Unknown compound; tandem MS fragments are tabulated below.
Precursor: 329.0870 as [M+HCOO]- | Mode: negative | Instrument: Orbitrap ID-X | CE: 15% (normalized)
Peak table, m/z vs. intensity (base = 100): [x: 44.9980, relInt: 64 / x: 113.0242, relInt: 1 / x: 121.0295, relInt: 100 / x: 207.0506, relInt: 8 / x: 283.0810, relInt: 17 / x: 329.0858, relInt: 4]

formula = C13H16O7
smiles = O=C(OC1OC(CO)C(O)C(O)C1O)c1ccccc1
name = periplanetin
